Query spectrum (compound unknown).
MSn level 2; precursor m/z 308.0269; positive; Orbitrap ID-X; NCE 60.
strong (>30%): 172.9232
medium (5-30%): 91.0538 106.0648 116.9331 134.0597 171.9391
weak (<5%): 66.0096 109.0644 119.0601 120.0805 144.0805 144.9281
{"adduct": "[M+H]+", "neutral_mass": "307.0208", "precursor_ion": "C14H15BrNO2+", "fragments": "172.9232 C5H2BrO2+, 171.9391 C5H3BrNO+, 134.0597 C8H8NO+, 116.9331 C3H2Br+, 106.0648 C7H8N+, 91.0538 C7H7+, 66.0096 C4H2O+", "formula": "C14H14BrNO2", "rdbe": "8", "groups": "amide; benzene ring; furan; aryl bromide", "smiles": "C(C)N(C(=O)c1ccc(Br)o1)c1cccc(C)c1"}
